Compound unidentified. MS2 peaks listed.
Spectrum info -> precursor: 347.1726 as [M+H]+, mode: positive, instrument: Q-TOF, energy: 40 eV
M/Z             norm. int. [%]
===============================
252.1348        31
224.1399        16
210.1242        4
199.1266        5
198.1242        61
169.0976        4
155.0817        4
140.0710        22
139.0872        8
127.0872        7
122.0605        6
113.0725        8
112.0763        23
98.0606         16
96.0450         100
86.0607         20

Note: [M+H]+ assumed; M = 347.1726 - 1.0073 = 346.1653 Da.
We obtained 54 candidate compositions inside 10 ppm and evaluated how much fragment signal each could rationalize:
C14H23FN4O5 +0.2 ppm, 100%
C15H27N2O5P -1.3 ppm, 100%
C10H22N10O2S +1.5 ppm, 100%
C16H27ClN2O4 -1.8 ppm, 100%
C17H22N4O4 +3.5 ppm, 98%
Result: C17H22N4O4 (+3.5 ppm, RDBE 9). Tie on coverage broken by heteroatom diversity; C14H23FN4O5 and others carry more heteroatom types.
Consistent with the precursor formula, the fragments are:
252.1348 C12H18N3O3+, loss of C5H5NO
198.1242 C9H16N3O2+, loss of C8H7NO2
140.0710 C7H10NO2+, loss of C10H13N3O2
112.0763 C6H10NO+, loss of C11H13N3O3
96.0450 C5H6NO+, loss of C12H17N3O3
Fragment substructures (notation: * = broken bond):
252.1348 *C(C)C(=O)N1CCOC(c2nnc(C(C)C)o2)C1
198.1242 *N1CCOC(c2nnc(C(C)C)o2)C1
140.0710 *C1CN(C(=O)C(*)C)CCO1
96.0450 *Oc1cccnc1
Name: 1-{2-[5-(propan-2-yl)-1,3,4-oxadiazol-2-yl]morpholin-4-yl}-2-(pyridin-3-yloxy)propan-1-one; Formula: C17H22N4O4; SMILES: CC(Oc1cccnc1)C(=O)N1CCOC(c2nnc(C(C)C)o2)C1
